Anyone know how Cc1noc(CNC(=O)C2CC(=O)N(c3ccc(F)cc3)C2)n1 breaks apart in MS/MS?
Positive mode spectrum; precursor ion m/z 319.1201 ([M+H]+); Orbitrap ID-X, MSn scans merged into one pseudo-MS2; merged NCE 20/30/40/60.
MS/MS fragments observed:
124.0555 (100), 75.0228 (33), 96.0368 (26), 178.0662 (17), 97.0445 (14), 123.0352 (14)
